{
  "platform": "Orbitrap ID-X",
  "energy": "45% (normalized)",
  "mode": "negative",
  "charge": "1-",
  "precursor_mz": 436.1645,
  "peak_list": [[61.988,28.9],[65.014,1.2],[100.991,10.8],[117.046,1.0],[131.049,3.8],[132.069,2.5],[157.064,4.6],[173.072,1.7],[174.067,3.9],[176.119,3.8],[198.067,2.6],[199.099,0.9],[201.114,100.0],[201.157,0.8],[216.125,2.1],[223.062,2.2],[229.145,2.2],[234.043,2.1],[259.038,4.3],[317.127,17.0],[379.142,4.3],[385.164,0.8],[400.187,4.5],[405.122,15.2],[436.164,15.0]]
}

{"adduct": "[M-H]-", "formula": "C22H24ClN7O", "fragments": "405.122 C21H18ClN6O-, 400.187 C22H22N7O-, 201.114 C11H13N4-", "smiles": "CNC(=O)c1ccccc1Nc1nc(Nc2ccc(N3CCNCC3)cc2)ncc1Cl"}
